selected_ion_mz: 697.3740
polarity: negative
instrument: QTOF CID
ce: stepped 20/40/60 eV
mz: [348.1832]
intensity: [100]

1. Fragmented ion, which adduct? [2M-H]-
2. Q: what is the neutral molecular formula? C20H23N5O
3. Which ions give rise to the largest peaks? 348.1832 C20H22N5O-
